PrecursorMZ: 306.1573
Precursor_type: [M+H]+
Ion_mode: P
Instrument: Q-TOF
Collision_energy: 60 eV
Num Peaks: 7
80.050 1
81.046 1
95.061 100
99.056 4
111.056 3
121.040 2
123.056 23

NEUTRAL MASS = 305.1488
CANDIDATE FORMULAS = C9H22F3N5OS (+1.0 ppm), C14H19N5O3 (+4.0 ppm), C11H23N5O3S (-7.0 ppm), C13H23NO7 (+8.4 ppm); 20 CHNOPSFCl formulas within 10 ppm
FORMULA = C14H19N5O3
SMILES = Cn1cc(OC2COCC2NC(=O)Cc2ccnn2C)cn1
